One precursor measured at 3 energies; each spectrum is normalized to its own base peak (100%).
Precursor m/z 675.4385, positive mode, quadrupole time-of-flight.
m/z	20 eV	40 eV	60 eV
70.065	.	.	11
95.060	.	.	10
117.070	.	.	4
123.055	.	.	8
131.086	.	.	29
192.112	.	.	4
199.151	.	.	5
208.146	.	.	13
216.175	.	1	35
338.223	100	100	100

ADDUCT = [2M+H]+
FRAGMENTS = 338.223 C21H28N3O+; 216.175 C15H22N+; 208.146 C11H18N3O+; 131.086 C10H11+; 95.060 C5H7N2+; 70.065 C4H8N+
FORMULA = C21H27N3O
SMILES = C1CC(CC2CCCc3ccccc32)N(C(=O)Cc2cnn(C)c2)C1
